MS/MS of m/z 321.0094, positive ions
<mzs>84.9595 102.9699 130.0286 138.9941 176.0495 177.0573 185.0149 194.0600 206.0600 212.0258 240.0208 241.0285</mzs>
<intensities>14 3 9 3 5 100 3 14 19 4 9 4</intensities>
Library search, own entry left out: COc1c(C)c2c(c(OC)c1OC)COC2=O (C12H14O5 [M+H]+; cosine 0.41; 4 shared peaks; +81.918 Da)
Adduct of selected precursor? [M+H-H2O]+
Which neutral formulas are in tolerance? C14H11ClN2O4S (-0.3 ppm), C18H5F3N2S (+0.4 ppm), C7H6Cl2F2N10 (+1.4 ppm), C8H12ClN6O3PS (+2.7 ppm); 67 CHNOPSFCl formulas within 5 ppm
What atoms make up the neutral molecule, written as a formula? C14H11ClN2O4S
Ion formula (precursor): C14H10ClN2O3S+
For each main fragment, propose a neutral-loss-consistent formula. 241.0285 C14H8ClNO+, 240.0208 C14H7ClNO+, 212.0258 C13H7ClN+, 206.0600 C14H8NO+, 194.0600 C13H8NO+, 177.0573 C13H7N+, 176.0495 C13H6N+, 130.0286 C8H4NO+
Chemical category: Isoindolines
Best-matching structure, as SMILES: NS(=O)(=O)c1cc(C2(O)NC(=O)c3ccccc32)ccc1Cl
Which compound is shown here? chlorthalidone
Which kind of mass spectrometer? Orbitrap ID-X
Energy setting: 60% (normalized)
